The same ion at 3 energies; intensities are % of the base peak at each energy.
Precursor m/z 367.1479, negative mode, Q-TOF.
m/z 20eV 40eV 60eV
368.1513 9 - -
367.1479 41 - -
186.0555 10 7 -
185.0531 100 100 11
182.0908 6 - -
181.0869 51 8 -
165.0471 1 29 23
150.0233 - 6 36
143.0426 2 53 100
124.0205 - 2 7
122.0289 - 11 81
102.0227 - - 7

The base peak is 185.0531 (C8H7F2N2O-) when the collision energy is low and 143.0426 (C6H5F2N2-) when it is high.
adduct	[M-H]-
fragments	185.0531 C8H7F2N2O-, 181.0869 C10H13O3-, 165.0471 C8H6FN2O-, 150.0233 C7H3FN2O-, 143.0426 C6H5F2N2-, 122.0289 C6H3FN2-
formula	C18H22F2N2O4
smiles	CC(=O)Nc1cc(NC(=O)CC2(C(=O)O)CCCCCC2)c(F)cc1F
